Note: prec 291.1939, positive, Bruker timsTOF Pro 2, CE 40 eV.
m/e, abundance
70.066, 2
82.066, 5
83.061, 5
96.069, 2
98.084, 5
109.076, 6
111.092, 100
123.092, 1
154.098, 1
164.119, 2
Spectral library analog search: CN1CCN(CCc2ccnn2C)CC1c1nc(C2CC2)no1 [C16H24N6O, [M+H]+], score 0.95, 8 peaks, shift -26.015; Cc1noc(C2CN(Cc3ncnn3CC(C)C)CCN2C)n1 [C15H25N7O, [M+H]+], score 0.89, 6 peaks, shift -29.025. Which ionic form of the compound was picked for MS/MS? [M+H]+. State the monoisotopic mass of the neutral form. 290.1855. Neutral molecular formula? C14H22N6O. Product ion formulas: 111.092 C6H11N2+; 109.076 C6H9N2+; 98.084 C5H10N2+; 83.061 C4H7N2+; 82.066 C5H8N+. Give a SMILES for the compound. N1(C)CCN(CCc2ccnn2C)CC1c1nc(C)no1. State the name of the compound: 1-methyl-2-(3-methyl-1,2,4-oxadiazol-5-yl)-4-[2-(1-methyl-1H-pyrazol-5-yl)ethyl]piperazine.
